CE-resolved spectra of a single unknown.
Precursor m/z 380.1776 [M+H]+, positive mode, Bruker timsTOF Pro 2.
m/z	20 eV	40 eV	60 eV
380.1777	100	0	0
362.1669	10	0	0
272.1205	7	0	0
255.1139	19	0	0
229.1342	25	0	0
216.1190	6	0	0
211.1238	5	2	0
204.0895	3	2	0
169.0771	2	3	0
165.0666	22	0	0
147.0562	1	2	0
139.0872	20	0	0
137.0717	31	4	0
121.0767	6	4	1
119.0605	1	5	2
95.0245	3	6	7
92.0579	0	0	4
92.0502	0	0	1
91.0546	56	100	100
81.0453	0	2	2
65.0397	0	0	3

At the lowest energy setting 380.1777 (C22H23FN3O2+) is the base peak; at the highest, 91.0546 (C7H7+) is.
Which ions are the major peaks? 362.1669 C22H21FN3O+; 255.1139 C15H15N2O2+; 165.0666 C8H9N2O2+; 91.0546 C7H7+
Empirical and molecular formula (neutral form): C22H22FN3O2
What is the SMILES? c1(NC(=O)C2CCOC2c2ccnn2Cc2ccccc2)ccc(F)cc1C
Any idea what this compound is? (2S,3S)-2-(1-benzyl-1H-pyrazol-5-yl)-N-(4-fluoro-2-methylphenyl)oxolane-3-carboxamide
